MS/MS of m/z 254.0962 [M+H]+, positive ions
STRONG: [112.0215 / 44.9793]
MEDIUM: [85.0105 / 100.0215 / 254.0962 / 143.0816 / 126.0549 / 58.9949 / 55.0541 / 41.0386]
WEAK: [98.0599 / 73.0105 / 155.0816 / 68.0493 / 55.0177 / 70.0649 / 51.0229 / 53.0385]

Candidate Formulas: C19H11N (-0.9 ppm), C11H15N3O2S (+1.7 ppm), C10H17ClFNO3 (+3.3 ppm); 9 CHNOPSFCl formulas within 5 ppm
Formula: C11H15N3O2S
Fragments: 143.0816 C6H11N2O2+, 126.0549 C6H8NO2+, 112.0215 C5H6NS+, 100.0215 C4H6NS+, 98.0599 C5H8NO+, 55.0541 C4H7+, 41.0386 C3H5+
Smiles: Cc1ncsc1CNC(=O)C1CCNC(=O)C1
Instrument: Orbitrap ID-X, MSn scans merged into one pseudo-MS2
Collision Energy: NCE 20/30/40/60 merged
